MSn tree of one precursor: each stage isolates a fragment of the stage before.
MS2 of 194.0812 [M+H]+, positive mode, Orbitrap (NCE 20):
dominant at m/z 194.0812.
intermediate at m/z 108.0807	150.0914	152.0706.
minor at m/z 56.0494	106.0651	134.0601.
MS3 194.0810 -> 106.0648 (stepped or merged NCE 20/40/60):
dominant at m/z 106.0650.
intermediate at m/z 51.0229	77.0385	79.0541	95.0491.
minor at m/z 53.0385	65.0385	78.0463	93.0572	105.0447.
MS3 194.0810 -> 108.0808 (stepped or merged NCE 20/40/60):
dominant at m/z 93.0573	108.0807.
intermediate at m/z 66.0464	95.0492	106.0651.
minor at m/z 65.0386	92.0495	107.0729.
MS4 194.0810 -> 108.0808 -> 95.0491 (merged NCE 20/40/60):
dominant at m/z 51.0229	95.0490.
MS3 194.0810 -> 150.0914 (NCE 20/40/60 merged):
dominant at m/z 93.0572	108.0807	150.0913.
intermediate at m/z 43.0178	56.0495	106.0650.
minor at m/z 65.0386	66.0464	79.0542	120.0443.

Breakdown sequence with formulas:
C10H12NO3+ -(C3H4O3)-> C7H8N+
C10H12NO3+ -(C3H2O3)-> C7H10N+
C10H12NO3+ -(CO2)-> C9H12NO+
1. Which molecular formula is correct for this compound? C10H11NO3
2. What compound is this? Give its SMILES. CC(=O)N(C)c1ccc(C(=O)O)cc1
